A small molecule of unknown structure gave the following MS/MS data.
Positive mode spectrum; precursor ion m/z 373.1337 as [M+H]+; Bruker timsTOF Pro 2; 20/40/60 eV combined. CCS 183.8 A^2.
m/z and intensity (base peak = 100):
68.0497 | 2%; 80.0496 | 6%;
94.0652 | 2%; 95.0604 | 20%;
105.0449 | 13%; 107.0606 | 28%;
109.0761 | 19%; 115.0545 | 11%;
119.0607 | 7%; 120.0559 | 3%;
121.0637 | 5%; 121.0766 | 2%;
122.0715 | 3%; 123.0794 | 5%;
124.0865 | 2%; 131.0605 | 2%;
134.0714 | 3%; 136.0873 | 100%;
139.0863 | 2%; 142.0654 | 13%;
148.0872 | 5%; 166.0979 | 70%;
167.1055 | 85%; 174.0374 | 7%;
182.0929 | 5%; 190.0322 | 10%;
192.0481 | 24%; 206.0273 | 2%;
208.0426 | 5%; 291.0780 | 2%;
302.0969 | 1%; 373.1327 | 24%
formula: C18H20N4O3S
name: 3-methyl-8-{[2-(1-methyl-1H-pyrazol-4-yl)morpholin-4-yl]sulfonyl}quinoline
smiles: Cc1cnc2c(S(=O)(=O)N3CCOC(c4cnn(C)c4)C3)cccc2c1
